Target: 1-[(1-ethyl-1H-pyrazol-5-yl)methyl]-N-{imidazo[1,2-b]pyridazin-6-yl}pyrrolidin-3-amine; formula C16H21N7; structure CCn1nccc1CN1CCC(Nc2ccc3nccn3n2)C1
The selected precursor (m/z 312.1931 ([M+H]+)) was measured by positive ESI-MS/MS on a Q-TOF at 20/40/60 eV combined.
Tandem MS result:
81.046,27 <C4H5N2+>;
109.077,63 <C6H9N2+>;
120.056,11 <C6H6N3+>;
135.068,6 <C6H7N4+>;
161.083,21 <C8H9N4+>;
173.083,2 <C9H9N4+>;
175.099,2 <C9H11N4+>;
202.110,3 <C10H12N5+>;
216.125,2 <C11H14N5+>;
312.194,100 <C16H22N7+>
Ion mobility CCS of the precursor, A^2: 179.0
